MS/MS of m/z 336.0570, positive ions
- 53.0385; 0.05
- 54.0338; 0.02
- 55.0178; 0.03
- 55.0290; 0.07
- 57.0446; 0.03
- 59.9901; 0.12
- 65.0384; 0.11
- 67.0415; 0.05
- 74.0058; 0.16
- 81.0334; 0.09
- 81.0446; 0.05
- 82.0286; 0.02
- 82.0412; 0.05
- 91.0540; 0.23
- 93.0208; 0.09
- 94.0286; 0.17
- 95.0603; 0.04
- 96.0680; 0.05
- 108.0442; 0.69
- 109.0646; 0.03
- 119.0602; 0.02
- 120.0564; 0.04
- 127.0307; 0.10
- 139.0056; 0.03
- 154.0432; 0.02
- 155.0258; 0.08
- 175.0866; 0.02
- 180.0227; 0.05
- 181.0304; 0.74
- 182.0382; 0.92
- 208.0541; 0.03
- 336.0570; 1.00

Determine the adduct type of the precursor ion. [M+H]+. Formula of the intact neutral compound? C15H14ClN3O2S. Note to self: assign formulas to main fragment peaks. 208.0541 C9H10N3OS+; 182.0382 C7H8N3OS+; 181.0304 C7H7N3OS+; 180.0227 C7H6N3OS+; 155.0258 C8H8ClO+; 127.0307 C7H8Cl+; 91.0540 C7H7+; 65.0384 C5H5+. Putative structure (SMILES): Cn1c(SCCOc2ccc(Cl)cc2)nnc1-c1ccco1. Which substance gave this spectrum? 3-{[2-(4-chlorophenoxy)ethyl]sulfanyl}-5-(2-furyl)-4-methyl-4H-1,2,4-triazole. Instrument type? Orbitrap ID-X, MSn scans merged into one pseudo-MS2. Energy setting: stepped or merged NCE 20/40/45/60.
